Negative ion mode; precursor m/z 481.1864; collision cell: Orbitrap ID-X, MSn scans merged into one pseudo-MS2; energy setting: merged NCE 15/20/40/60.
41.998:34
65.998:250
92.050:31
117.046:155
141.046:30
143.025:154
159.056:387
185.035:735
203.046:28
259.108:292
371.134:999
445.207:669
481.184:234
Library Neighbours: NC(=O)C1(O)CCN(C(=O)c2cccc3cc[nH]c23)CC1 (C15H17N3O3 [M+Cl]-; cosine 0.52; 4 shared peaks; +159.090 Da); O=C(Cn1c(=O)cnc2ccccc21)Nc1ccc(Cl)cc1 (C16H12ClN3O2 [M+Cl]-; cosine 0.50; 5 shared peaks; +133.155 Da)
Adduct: [M+Cl]-
Formula: C22H30N4O6
Diagnostic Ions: 41.998 = cyanate
Smiles: CC(C)(C)OC(=O)Nc1ccc(-c2cc(C(=O)NCCCCCCC(=O)NO)no2)cc1
